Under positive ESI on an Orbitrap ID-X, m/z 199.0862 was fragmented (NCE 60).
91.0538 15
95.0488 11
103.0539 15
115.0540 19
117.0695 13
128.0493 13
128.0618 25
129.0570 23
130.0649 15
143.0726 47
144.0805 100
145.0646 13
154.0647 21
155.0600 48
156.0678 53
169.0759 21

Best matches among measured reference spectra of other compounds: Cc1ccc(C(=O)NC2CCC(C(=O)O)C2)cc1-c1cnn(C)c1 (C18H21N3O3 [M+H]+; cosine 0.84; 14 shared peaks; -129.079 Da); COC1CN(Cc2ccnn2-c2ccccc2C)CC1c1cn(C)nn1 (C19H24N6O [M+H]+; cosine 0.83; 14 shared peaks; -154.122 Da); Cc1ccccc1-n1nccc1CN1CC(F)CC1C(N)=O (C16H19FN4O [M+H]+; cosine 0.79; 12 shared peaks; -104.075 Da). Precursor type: [M+H-H2O]+. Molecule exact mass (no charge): 216.0899. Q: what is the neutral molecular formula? C12H12N2O2. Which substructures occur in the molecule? carboxylic acid; benzene ring; pyrazole. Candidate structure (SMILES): n1c(C2CC2C(=O)O)c2ccccc2n1C.
